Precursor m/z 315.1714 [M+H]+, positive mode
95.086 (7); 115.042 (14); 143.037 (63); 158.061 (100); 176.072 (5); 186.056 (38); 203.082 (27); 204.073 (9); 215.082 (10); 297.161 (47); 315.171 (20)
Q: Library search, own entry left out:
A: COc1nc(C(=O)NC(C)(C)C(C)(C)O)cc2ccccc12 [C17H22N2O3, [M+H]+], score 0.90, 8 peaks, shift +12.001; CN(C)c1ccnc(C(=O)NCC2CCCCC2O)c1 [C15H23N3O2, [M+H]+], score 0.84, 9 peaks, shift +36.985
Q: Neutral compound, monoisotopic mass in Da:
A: 314.1630
Q: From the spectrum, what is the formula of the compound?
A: C18H22N2O3
Q: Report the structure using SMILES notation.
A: COc1nc(C(=O)NCC2CCCCC2O)cc2ccccc12
Q: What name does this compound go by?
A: N-[(2-hydroxycyclohexyl)methyl]-1-methoxyisoquinoline-3-carboxamide
Q: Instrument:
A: Bruker timsTOF Pro 2
Q: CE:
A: stepped 20/40/60 eV
